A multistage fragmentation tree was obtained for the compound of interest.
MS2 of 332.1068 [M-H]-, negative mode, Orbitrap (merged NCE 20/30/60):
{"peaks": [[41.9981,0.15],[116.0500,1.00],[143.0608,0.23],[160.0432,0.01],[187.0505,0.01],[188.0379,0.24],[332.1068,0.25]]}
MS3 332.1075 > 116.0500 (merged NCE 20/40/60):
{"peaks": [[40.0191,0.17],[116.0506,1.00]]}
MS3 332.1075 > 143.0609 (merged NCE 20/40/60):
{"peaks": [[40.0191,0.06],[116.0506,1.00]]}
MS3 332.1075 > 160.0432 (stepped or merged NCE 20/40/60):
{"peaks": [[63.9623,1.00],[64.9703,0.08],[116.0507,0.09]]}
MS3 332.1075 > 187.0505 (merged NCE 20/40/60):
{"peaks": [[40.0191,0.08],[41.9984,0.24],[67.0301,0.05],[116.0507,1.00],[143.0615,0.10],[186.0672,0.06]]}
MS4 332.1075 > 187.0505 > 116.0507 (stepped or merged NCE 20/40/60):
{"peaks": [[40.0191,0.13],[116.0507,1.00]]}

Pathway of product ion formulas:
C16H18N3O3S- -(C7H11NO3S)-> C9H7N2-
C16H18N3O3S- -(C10H8N2O)-> C6H10NO2S-
What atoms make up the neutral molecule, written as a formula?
C16H19N3O3S
SMILES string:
S1(=O)(=O)CCCC(CNC(=O)c2ccnn2-c2ccccc2)C1
